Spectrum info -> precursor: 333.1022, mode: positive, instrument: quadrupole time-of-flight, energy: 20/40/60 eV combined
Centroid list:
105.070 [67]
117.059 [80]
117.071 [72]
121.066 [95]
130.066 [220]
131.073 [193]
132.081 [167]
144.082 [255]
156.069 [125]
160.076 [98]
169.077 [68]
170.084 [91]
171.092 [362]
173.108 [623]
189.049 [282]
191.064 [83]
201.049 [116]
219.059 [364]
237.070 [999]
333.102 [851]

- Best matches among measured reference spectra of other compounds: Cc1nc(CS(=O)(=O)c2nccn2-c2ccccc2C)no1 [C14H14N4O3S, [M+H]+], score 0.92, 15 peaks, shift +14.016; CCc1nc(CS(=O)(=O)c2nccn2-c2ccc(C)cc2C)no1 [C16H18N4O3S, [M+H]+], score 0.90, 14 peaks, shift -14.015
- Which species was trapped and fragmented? [M+H]+
- If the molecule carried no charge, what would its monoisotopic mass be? 332.0943
- Which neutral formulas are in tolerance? C15H16N4O3S (+1.8 ppm), C13H18FN2O5P (+3.6 ppm), C12H14F2N4O5 (+5.1 ppm); 82 CHNOPSFCl formulas within 10 ppm
- Neutral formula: C15H16N4O3S
- What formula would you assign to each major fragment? 237.070 C11H13N2O2S+; 219.059 C11H11N2OS+; 201.049 C11H9N2S+; 191.064 C10H11N2S+; 189.049 C10H9N2S+; 173.108 C11H13N2+; 171.092 C11H11N2+; 169.077 C11H9N2+
- Give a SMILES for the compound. Cc1nc(CS(=O)(=O)c2nccn2-c2cccc(C)c2C)no1
